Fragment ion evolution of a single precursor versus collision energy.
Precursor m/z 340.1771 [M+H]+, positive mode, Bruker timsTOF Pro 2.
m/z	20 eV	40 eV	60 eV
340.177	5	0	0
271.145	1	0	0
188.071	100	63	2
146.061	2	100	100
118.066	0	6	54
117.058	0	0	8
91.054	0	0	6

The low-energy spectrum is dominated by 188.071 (C11H10NO2+), the high-energy spectrum by 146.061 (C9H8NO+).
Peak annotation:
188.071 C11H10NO2+; 146.061 C9H8NO+; 118.066 C8H8N+
So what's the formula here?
C18H21N5O2
Q: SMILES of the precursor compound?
CC(=O)N1CCc2cc(C(=O)N3CCCC(n4cncn4)C3)ccc21
